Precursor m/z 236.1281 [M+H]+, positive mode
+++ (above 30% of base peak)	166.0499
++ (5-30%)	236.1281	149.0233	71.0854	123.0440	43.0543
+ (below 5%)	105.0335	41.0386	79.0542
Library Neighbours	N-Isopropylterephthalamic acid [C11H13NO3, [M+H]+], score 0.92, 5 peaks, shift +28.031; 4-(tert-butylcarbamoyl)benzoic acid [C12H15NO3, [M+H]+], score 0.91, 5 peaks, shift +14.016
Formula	C13H17NO3
Smiles	CC(C)(C)CNC(=O)c1ccc(C(=O)O)cc1
Name	4-[(2,2-dimethylpropyl)carbamoyl]benzoic acid
Instrument	Orbitrap ID-X
Collision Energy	NCE 30%
